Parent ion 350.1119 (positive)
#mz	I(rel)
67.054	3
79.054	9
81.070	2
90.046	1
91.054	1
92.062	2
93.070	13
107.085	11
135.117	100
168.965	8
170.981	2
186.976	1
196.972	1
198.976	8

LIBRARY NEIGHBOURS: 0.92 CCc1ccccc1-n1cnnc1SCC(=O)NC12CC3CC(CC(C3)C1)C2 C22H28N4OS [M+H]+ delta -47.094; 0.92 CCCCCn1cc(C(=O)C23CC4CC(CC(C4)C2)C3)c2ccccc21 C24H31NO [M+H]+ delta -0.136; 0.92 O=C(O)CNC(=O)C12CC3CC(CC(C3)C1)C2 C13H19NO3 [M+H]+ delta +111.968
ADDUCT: [M+H]+
NEUTRAL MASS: 349.1041
FORMULA: C18H24BrNO
NAME: ABMA
SMILES: Brc1ccc(OC)c(CNC23CC4CC(CC(C4)C2)C3)c1
INSTRUMENT: Orbitrap ID-X
COLLISION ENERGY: NCE 60%
